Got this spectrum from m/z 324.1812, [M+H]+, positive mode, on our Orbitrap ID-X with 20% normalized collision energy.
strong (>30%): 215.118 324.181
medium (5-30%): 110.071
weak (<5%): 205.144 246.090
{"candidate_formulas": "C10H22F5N5O (-1.6 ppm), C18H21N5O (-2.1 ppm), C15H27F2NO2S (+2.7 ppm), C15H30FNOS2 (-4.2 ppm); 11 CHNOPSFCl formulas within 5 ppm", "formula": "C18H21N5O", "smiles": "c12ccccc1nc(C1CCCN(Cc3nnc4n3CCC4)C1)o2"}
